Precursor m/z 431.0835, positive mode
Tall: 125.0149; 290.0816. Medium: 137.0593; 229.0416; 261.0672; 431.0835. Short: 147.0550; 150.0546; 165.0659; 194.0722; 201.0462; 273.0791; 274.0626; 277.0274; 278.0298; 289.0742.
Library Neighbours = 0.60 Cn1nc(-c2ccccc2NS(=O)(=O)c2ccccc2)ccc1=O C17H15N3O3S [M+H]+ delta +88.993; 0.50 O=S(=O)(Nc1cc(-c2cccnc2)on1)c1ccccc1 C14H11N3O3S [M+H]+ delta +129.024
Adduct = [M+H]+
Candidate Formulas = C21H19ClN2O4S (+1.9 ppm), C12H20F5N2O5PS (+2.7 ppm), C12H23N4O7PS2 (+3.8 ppm); 163 CHNOPSFCl formulas within 5 ppm
Formula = C21H19ClN2O4S
Precursor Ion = C21H20ClN2O4S+
Fragments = 289.0742 C15H14ClN2O2+; 229.0416 C14H10ClO+; 201.0462 C13H10Cl+; 137.0593 C8H9O2+; 125.0149 C7H6Cl+
Diagnostic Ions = 125.0149 = chlorobenzyl
Rdbe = 13
Smiles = COc1cccc(C=NNS(=O)(=O)c2ccccc2)c1OCc1cccc(Cl)c1
Name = N'-{2-[(3-chlorobenzyl)oxy]-3-methoxybenzylidene}benzenesulfonohydrazide
Instrument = Orbitrap ID-X
Collision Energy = 20% (normalized)
